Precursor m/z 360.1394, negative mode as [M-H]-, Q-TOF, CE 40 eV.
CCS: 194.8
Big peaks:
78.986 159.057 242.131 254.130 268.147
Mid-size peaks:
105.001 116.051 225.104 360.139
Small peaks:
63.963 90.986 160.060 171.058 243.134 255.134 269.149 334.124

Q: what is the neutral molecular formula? C18H23N3O3S. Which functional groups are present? amide; tertiary amine; benzene ring; indole; piperidine. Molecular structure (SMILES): O=C(c1cc2ccccc2[nH]1)N1CCC(N2CCS(=O)(=O)CC2)CC1. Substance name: 4-[1-(1H-indole-2-carbonyl)piperidin-4-yl]-1lambda6-thiomorpholine-1,1-dione.
